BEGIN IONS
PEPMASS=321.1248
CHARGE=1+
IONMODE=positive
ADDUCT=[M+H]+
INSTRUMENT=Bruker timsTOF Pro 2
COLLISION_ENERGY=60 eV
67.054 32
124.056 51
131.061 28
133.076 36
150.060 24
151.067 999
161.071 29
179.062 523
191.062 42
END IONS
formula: C16H17FN2O4
smiles: O=C1CCc2cc(NC(=O)C3CCC(C(=O)O)C3)c(F)cc2N1
